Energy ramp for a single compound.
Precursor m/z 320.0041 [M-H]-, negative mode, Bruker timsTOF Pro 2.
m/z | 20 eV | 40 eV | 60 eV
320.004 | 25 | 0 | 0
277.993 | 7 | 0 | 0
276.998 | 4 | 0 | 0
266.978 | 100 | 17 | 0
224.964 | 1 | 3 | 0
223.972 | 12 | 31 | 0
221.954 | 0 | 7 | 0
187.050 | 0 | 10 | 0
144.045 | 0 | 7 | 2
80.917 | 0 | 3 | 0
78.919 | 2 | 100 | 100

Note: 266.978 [C10H8BrN2O2-] is the top peak at low CE, replaced by 78.919 [Br-] once the energy is high.
- What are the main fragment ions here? 266.978 C10H8BrN2O2-; 223.972 C9H7BrNO-; 187.050 C10H7N2O2-; 78.919 Br-
- What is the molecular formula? C13H12BrN3O2
- Molecular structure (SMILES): N#CCCN1C(=O)CC(c2cccc(Br)c2)NC1=O
